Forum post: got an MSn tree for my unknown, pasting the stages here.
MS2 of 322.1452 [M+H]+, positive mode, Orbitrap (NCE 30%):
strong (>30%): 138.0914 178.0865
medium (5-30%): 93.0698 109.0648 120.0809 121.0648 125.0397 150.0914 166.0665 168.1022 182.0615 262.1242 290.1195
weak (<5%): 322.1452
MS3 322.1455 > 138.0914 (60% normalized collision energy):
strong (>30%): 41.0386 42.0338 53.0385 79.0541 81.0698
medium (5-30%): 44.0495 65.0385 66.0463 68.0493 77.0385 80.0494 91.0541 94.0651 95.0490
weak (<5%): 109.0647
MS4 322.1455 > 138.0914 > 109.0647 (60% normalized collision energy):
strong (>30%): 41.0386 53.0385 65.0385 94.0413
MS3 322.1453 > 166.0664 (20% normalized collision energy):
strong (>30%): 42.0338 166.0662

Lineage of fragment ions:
C17H21FNO4+ -(C9H9FO3)-> C8H12NO+ -(CH3N)-> C7H9O+
C17H21FNO4+ -(C8H12O3)-> C9H9FNO+
Formula	C17H20FNO4
Smiles	COC(=O)C1CC12CCN(C(=O)COc1ccc(F)cc1)CC2
